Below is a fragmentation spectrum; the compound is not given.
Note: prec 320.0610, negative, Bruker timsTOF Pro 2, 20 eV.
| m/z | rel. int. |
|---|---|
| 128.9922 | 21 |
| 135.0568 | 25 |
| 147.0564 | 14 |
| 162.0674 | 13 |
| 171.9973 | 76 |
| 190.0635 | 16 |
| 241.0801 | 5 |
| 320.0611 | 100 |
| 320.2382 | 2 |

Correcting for [M-H]-, the parent compound comes out at 320.0610 + 1.0073 = 321.0683 Da.
Taking C15H13ClFN3O2 from the 67 candidates at 10 ppm (+0.8 ppm error, RDBE 10).
With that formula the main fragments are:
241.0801 C14H10FN2O-, loss of CH2ClNO
190.0635 C9H8N3O2-, loss of C6H4ClF
171.9973 C7H4ClFNO-, loss of C8H8N2O
162.0674 C8H8N3O-, loss of C7H4ClFO
147.0564 C8H7N2O-, loss of C7H5ClFNO
135.0568 C7H7N2O-, loss of C8H5ClFNO
128.9922 C6H3ClF-, loss of C9H9N3O2
Interpreted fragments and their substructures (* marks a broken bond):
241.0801 *Nc1ccc(CNC(=O)c2ccc(F)cc2*)cc1
190.0635 *C(=O)NCc1ccc(NC(N)=O)cc1
171.9973 *NC(=O)c1ccc(F)cc1Cl
162.0674 *NCc1ccc(NC(N)=O)cc1
Structure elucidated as NC(=O)Nc1ccc(CNC(=O)c2ccc(F)cc2Cl)cc1; its formula is C15H13ClFN3O2.
